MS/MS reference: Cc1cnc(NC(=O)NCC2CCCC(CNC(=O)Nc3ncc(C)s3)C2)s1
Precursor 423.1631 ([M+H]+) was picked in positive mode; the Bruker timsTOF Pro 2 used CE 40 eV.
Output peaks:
S, over 30%	126.129	141.012	143.155
M, 5 to 30%	109.102	115.033
W, up to 5%	67.054	143.005
